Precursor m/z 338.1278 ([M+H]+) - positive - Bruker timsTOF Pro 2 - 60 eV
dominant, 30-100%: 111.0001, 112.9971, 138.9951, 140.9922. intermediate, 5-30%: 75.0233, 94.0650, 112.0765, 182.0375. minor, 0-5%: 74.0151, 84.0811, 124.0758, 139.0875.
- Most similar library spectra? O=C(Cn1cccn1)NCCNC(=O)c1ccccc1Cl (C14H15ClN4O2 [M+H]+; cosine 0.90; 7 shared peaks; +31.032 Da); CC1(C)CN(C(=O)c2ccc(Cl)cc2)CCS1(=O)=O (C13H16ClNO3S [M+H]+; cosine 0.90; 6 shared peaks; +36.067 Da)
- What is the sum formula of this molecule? C16H20ClN3O3
- Ion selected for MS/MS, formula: C16H21ClN3O3+
- Major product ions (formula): 138.9951 C7H4ClO+, 111.0001 C6H4Cl+, 75.0233 C6H3+
- Best-matching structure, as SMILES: CN1CCC(C(=O)NCCNC(=O)c2ccccc2Cl)CC1=O
